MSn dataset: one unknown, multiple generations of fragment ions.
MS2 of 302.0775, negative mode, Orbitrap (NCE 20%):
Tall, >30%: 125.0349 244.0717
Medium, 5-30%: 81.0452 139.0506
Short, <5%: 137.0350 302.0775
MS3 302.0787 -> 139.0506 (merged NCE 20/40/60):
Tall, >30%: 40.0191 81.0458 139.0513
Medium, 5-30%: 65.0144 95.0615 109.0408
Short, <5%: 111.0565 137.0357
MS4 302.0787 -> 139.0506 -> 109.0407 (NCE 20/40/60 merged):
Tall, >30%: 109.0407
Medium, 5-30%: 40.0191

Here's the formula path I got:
C14H12N3O5- -(C8H5NO3)-> C6H7N2O2- -(CH2O)-> C5H5N2O-
Which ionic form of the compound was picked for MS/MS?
[M-H]-
Composition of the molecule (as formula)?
C14H13N3O5
Predicted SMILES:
Cc1cc(C(=O)OCC(=O)Nc2ccc3c(c2)OCO3)n[nH]1
